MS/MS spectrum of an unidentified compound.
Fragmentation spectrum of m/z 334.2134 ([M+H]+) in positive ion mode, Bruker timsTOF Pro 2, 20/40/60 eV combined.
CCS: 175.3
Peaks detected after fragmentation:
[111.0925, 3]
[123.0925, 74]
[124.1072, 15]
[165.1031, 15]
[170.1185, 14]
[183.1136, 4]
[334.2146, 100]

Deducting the [M+H]+ adduct from the precursor gives 334.2134 - 1.0073 = 333.2061 Da.
Within 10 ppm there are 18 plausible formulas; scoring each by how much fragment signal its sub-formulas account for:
C15H28FN3O4 -0.8 ppm, 76%
C18H27N3O3 +2.6 ppm, 88%
C12H28N7O2P +5.7 ppm, 88%
C11H24FN9O2 +7.3 ppm, 88%
C15H31N3O3S -7.5 ppm, 76%
Result: C18H27N3O3 (+2.6 ppm, RDBE 7). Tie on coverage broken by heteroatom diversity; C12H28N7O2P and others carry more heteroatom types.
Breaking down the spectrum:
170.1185 C9H16NO2+, loss of C9H12N2O
165.1031 C9H13N2O+, loss of C9H15NO2
123.0925 C7H11N2+, loss of C11H17NO3
Which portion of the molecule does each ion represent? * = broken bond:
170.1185 *N1C(C(=O)O)CC2CCCCC21
165.1031 *C(=O)CCc1c(C)nn(C)c1C
123.0925 *Cc1c(C)nn(C)c1C
What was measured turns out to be Cc1nn(C)c(C)c1CCC(=O)N1C(C(=O)O)CC2CCCCC21, i.e. C18H27N3O3.
